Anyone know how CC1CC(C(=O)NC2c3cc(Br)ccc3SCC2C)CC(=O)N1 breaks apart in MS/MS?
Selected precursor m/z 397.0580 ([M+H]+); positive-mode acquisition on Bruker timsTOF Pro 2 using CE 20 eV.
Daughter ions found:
tall [30-100%] at m/z 157.0976 [C7H13N2O2+] 240.9687 [C10H10BrS+].
medium [5-30%] at m/z 140.0709 [C7H10NO2+] 162.0500 [C10H10S+] 397.0586 [C17H22BrN2O2S+].
Collision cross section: 183.9
